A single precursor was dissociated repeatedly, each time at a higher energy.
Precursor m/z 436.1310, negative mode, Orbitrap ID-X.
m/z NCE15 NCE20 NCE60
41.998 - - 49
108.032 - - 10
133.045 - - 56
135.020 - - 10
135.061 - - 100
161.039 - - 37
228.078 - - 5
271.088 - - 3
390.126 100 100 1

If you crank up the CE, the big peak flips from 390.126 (C22H17FN3O3-) to 135.061 (C9H8F-).
Question: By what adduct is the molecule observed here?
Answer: [M+HCOO]-
Question: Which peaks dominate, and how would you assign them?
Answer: 390.126 C22H17FN3O3-; 135.061 C9H8F-; 135.020 C6H3N2O2-; 133.045 C9H6F-; 41.998 CNO-
Question: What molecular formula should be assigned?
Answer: C22H18FN3O3
Question: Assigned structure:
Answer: c1cc(F)ccc1C1CC1C(=O)Nc1ccc(Oc2cccc(C(N)=O)c2)nc1
